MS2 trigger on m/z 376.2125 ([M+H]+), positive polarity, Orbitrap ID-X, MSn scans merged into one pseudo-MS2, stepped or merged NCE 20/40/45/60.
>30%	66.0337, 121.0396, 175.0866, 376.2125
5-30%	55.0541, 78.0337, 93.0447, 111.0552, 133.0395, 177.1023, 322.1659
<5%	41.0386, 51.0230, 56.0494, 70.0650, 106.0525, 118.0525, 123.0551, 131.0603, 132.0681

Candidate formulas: C14H29N7O3S (-0.1 ppm), C16H32F3NO3S (-0.7 ppm), C14H26F5N5O (-1.4 ppm), C22H25N5O (-1.8 ppm); 22 CHNOPSFCl formulas within 5 ppm. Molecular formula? C22H25N5O. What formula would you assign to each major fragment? 175.0866 C10H11N2O+, 121.0396 C6H5N2O+, 93.0447 C5H5N2+, 66.0337 C4H4N+, 55.0541 C4H7+. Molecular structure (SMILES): O=C(c1ccc(NCC2CC2)nc1)N1CCC(c2c[nH]c3ncccc23)CC1.
